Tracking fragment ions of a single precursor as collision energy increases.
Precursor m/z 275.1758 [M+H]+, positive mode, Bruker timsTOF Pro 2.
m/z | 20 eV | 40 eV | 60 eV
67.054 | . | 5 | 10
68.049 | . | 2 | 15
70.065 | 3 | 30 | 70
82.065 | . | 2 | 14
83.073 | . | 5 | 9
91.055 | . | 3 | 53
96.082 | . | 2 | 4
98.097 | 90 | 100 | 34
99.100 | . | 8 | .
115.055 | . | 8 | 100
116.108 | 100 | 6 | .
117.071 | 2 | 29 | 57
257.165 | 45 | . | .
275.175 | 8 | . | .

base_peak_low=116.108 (C6H14NO+); base_peak_high=115.055 (C9H7+)
fragments: 257.165 C16H21N2O+, 117.071 C9H9+, 116.108 C6H14NO+, 115.055 C9H7+, 98.097 C6H12N+, 91.055 C7H7+, 82.065 C5H8N+, 70.065 C4H8N+
formula: C16H22N2O2
name: 1-(2,3-dihydro-1H-inden-2-yl)-3-[(1-hydroxycyclobutyl)methyl]-3-methylurea
smiles: CN(CC1(O)CCC1)C(=O)NC1Cc2ccccc2C1
